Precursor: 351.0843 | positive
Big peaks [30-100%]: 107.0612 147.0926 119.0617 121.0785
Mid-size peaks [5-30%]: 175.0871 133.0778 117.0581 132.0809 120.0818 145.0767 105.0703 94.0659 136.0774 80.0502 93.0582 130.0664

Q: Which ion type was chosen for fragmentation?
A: [M+H]+
Q: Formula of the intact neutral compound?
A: C16H18N2O3S2
Q: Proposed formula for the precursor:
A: C16H19N2O3S2+
Q: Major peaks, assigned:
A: 175.0871 C10H11N2O+, 147.0926 C9H11N2+, 119.0617 C7H7N2+, 117.0581 C8H7N+, 107.0612 C6H7N2+
Q: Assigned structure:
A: CCc1ccc(S(=O)(=O)Nc2ccc(N3CCCC3=O)cc2)s1
Q: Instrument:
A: Bruker timsTOF Pro 2
Q: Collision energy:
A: 60 eV
Q: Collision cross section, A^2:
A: 187.8
